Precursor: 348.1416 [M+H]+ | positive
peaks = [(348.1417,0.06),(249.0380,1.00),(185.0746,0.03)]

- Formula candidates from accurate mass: C14H17N7O4 (+0.3 ppm), C14H25N3O3S2 (+1.7 ppm), C12H16F3N7O2 (+7.4 ppm); 68 CHNOPSFCl formulas within 10 ppm
- Formula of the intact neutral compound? C14H25N3O3S2
- State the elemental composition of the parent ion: C14H26N3O3S2+
- Top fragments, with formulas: 249.0380 C8H13N2O3S2+; 185.0746 C8H13N2OS+
- Give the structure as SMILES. CC1CCCN(S(=O)(=O)N2CSCC2C(=O)N2CCCC2)C1
- Instrument: Bruker timsTOF Pro 2
- CE: 20 eV
- Collision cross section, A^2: 172.7
